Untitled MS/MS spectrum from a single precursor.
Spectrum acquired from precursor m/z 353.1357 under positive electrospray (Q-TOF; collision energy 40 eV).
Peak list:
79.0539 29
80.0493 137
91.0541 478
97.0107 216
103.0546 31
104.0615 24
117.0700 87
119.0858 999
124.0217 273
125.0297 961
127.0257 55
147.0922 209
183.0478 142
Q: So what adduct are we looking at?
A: [M+H]+
Q: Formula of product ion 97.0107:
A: C5H5S+
Q: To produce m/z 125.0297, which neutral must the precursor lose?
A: C11H18NO2S
Q: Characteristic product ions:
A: 91.0541 = benzyl/tropylium
Q: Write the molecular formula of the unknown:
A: C17H24N2O2S2
Q: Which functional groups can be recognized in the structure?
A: tertiary amine, sulfonamide, benzene ring, thiophene
Q: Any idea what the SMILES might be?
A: CC(C)c1ccc(S(=O)(=O)NCC(c2cccs2)N(C)C)cc1
